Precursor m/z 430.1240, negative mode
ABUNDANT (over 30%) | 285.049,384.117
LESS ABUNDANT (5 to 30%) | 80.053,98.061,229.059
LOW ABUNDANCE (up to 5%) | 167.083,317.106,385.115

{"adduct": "[M+HCOO]-", "neutral_mass": "385.1249", "formula": "C17H18F3N3O4", "fragments": "384.117 C17H17F3N3O4-; 285.049 C12H8F3N2O3-; 229.059 C10H8F3N2O-; 167.083 C8H11N2O2-; 98.061 C5H8NO-", "neutral_losses": "CH2O2 (formic acid from the adduct) to 384.117", "smiles": "O=C1C(NC(=O)N2CC3CC2CO3)CCN1c1cccc(OC(F)(F)F)c1", "instrument": "Bruker timsTOF Pro 2", "collision_energy": "stepped 20/40/60 eV", "ccs": "199.3"}
